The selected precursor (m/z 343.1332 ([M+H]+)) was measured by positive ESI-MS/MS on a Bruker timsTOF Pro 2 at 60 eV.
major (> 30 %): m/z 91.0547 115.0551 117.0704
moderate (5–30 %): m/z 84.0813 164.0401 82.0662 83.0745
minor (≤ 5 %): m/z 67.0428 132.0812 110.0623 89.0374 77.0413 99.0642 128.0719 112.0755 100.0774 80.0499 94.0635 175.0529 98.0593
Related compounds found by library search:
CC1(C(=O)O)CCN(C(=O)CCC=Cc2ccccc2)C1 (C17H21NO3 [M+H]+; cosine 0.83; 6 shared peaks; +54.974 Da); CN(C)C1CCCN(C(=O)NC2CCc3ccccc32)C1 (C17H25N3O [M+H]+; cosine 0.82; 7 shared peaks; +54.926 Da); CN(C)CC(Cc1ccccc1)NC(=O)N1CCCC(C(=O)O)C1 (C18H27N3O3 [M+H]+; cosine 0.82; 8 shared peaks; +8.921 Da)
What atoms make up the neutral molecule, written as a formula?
C15H22N2O5S
Can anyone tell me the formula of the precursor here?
C15H23N2O5S+
What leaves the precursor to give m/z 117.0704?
C6H14N2O5S
Identify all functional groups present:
carboxylic acid, alcohol, sulfonamide, benzene ring, piperidine
Which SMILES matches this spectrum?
O=C(O)C1CCCN(S(=O)(=O)NCC(O)Cc2ccccc2)C1
